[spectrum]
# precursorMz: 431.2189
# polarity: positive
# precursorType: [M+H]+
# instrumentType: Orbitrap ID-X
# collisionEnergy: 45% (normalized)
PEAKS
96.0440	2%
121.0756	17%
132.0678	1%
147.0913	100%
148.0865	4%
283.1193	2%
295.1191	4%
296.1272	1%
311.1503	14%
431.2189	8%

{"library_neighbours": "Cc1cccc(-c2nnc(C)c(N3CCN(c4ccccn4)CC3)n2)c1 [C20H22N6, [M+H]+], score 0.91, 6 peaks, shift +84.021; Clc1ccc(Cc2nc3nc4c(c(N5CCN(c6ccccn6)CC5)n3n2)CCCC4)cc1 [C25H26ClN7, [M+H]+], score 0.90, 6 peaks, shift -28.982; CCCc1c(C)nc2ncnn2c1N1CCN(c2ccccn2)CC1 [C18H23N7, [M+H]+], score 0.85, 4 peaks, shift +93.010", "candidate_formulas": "C24H26N6O2 (-0.2 ppm), C26H29F3O2 (-0.8 ppm), C23H36ClFO2S (+1.8 ppm), C23H30F4O3 (-3.4 ppm); 66 CHNOPSFCl formulas within 5 ppm", "formula": "C24H26N6O2", "precursor_ion": "C24H27N6O2+", "fragments": "311.1503 C17H19N4O2+; 295.1191 C16H15N4O2+; 148.0865 C8H10N3+; 147.0913 C9H11N2+; 121.0756 C7H9N2+", "smiles": "COc1ccc(-c2cc3nc(C)cc(N4CCN(c5ccccn5)CC4)n3n2)cc1OC"}
